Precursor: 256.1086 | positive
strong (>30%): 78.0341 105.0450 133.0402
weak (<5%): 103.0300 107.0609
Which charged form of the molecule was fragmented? [M+H]+. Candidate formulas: C14H13N3O2 (+2.1 ppm), C11H17ClF3N (+4.6 ppm), C6H18ClN7S (-7.7 ppm), C7H10FN9O (+8.2 ppm); 16 CHNOPSFCl formulas within 10 ppm. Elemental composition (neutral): C14H13N3O2. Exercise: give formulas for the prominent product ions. 133.0402 C7H5N2O+, 105.0450 C6H5N2+, 78.0341 C5H4N+. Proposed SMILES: Cc1cccc(O)c1NC(=O)c1cc(C#N)cn1C. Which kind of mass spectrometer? Bruker timsTOF Pro 2. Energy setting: 40 eV. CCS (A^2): 161.7.
